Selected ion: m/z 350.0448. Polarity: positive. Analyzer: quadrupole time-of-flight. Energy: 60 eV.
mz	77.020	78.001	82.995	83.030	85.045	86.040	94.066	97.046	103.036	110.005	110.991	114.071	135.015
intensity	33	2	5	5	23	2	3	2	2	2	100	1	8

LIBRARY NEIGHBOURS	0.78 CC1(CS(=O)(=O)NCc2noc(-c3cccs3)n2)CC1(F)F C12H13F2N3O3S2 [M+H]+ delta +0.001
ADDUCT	[M+H]+
FORMULA	C12H13F2N3O3S2
FRAGMENTS	135.015 C4H6FNOS+; 85.045 C5H6F+; 82.995 C4H3S+; 77.020 C3H3F2+
SMILES	O=S(=O)(CCC1CC1(F)F)NCc1noc(-c2cccs2)n1
